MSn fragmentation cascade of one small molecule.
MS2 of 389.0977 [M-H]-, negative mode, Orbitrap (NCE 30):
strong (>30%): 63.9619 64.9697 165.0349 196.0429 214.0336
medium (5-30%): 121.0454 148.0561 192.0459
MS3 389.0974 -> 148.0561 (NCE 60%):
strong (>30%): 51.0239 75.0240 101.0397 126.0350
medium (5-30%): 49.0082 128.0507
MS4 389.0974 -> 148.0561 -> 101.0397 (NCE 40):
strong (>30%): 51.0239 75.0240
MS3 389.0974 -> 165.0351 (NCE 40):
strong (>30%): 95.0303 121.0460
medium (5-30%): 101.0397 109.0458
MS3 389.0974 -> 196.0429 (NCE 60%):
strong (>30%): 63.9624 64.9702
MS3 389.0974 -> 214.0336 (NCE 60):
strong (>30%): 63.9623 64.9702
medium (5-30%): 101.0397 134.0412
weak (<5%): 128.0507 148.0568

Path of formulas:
C19H18FN2O4S- -(C10H11NO4S)-> C9H7FN- -(CH2FN)-> C8H5-
C19H18FN2O4S- -(C10H8FNO2)-> C9H10NO2S-
Formula: C19H19FN2O4S
Smiles: O=C(O)c1cc(F)cc2c1CN(S(=O)(=O)N1CCc3ccccc3C1)CC2
